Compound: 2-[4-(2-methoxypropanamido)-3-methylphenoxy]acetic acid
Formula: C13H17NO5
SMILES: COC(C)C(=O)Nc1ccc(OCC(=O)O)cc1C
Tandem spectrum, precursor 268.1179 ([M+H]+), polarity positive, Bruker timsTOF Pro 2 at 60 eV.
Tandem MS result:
#ProductMz,Abund
117.058,100
77.039,45
106.066,42
91.055,35
130.066,30
120.081,30
105.070,29
148.076,29
79.055,25
133.053,24
115.055,23
90.047,23
Ion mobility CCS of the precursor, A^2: 163.3
